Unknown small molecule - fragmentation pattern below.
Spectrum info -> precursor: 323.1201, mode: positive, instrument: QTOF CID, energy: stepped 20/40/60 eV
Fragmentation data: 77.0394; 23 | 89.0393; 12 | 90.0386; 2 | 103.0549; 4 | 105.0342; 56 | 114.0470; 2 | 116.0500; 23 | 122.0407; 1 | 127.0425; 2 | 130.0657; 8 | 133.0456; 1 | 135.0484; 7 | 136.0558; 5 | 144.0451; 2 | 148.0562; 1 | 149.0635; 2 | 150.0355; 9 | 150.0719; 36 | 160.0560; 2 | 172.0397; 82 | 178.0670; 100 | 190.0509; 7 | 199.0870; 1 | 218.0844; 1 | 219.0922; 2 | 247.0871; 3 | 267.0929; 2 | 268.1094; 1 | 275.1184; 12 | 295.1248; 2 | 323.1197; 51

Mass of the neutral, [M+H]+ basis: 323.1201 - 1.0073 = 322.1128 Da
Candidates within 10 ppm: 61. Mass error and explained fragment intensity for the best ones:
C16H16F2N2O3 -0.2 ppm, 91%
C7H18F3N6O3P -0.6 ppm, 93%
C10H17F2N6O2P +3.0 ppm, 77%
C19H15FN2O2 +3.3 ppm, 94%
C9H13F3N8O2 +4.6 ppm, 94%
The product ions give C19H15FN2O2 and C9H13F3N8O2 the same support; formula: C19H15FN2O2 (+3.3 ppm, RDBE 13).
Going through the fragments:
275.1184 C18H15N2O+, loss of CHFO
178.0670 C10H9FNO+, loss of C9H7NO
172.0397 C10H6NO2+, loss of C9H10FN
150.0719 C9H9FN+, loss of C10H7NO2
116.0500 C8H6N+, loss of C11H10FNO2
Fragment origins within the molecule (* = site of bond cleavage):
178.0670 *C(=O)N1CCCc2cccc(F)c21
172.0397 *C(=O)c1cc(-c2ccccc2)on1
150.0719 *N1CCCc2cccc(F)c21
We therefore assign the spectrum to c1c(C(=O)N2CCCc3cccc(F)c32)noc1-c1ccccc1, a compound of formula C19H15FN2O2.
